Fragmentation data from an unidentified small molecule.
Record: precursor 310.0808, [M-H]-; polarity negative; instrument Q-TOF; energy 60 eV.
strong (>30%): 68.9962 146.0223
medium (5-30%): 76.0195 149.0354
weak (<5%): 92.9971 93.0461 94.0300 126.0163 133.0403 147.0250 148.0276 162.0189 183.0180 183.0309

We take [M-H]-, so the intact neutral weighs 310.0808 + 1.0073 = 311.0881 Da.
Formula: C14H12F3N3O2, -0.3 ppm, RDBE 9 (one of 52 candidates at 10 ppm).
The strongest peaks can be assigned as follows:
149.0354 C7H5N2O2-, loss of C7H6F3N
146.0223 C6H3F3N-, loss of C8H8N2O2
133.0403 C7H5N2O-, loss of C7H6F3NO
76.0195 C5H2N-, loss of C9H9F3N2O2
68.9962 CF3-, loss of C13H11N3O2
Annotation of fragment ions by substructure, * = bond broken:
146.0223 *c1ccc(C(F)(F)F)nc1
133.0403 *C(=O)Nc1cc(C)cnc1*
76.0195 *c1ccc(*)nc1
68.9962 *C(F)(F)F
Formula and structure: C14H12F3N3O2; c1c(C)cnc(OC)c1NC(=O)c1ccc(C(F)(F)F)nc1
